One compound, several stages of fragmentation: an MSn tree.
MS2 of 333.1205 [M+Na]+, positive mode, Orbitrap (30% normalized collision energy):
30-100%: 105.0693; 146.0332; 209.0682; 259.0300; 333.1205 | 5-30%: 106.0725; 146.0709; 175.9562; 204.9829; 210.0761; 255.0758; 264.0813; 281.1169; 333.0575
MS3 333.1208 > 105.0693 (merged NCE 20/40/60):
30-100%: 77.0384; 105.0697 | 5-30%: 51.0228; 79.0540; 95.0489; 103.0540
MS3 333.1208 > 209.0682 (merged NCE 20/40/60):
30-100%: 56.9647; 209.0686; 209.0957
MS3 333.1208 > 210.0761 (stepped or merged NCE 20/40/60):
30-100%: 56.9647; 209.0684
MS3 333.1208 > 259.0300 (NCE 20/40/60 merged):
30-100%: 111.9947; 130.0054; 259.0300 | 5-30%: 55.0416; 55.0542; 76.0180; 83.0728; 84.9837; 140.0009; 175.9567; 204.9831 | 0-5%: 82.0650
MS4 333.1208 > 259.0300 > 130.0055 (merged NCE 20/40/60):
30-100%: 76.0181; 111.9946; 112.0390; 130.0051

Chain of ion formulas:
C18H18N2NaO3+ -(C10H9N2NaO3)-> C8H9+
C18H18N2NaO3+ -(C7H8O2)-> C11H10N2NaO+
C18H18N2NaO3+ -(C7H7O2)-> C11H11N2NaO+
1. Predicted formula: C18H18N2O3
2. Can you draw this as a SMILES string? c1(OCC#CCNC(=O)Nc2ccccc2)ccccc1OC
